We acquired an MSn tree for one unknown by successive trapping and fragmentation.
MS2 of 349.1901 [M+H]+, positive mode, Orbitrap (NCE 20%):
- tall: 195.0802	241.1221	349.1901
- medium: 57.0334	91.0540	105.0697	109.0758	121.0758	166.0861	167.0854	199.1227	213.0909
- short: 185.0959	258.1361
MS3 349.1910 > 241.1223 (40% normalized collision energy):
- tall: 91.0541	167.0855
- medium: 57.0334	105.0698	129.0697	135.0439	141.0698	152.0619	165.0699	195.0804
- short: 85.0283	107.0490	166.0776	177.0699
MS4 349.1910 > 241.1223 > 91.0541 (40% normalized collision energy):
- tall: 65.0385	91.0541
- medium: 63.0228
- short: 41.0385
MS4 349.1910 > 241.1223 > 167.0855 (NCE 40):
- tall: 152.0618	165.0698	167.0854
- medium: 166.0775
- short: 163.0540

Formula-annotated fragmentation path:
C22H25N2O2+ -(C6H8N2)-> C16H17O2+ -(C9H10O2)-> C7H7+
C22H25N2O2+ -(C6H8N2)-> C16H17O2+ -(C3H6O2)-> C13H11+
FORMULA: C22H24N2O2
SMILES: CCOc1cccc(CNCc2ccccn2)c1OCc1ccccc1
